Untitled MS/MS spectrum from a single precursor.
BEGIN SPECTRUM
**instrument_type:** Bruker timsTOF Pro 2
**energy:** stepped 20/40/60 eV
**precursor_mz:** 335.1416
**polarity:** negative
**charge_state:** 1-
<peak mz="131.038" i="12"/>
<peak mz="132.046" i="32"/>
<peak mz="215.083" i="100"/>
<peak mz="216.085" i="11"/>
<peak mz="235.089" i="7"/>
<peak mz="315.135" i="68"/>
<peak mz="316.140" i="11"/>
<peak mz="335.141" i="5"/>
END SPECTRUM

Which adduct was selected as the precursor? [M-H]-. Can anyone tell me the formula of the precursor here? C17H20FN2O4-. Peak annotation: 315.135 C17H19N2O4-, 215.083 C12H11N2O2-, 132.046 C8H6NO-. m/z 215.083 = C12H11N2O2-. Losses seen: FH (hydrogen fluoride) to 315.135. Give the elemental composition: C17H21FN2O4. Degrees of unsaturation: 8. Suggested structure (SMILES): CCOC(=O)CCN(C(=O)c1ccc(F)c(NC(C)=O)c1)C1CC1.
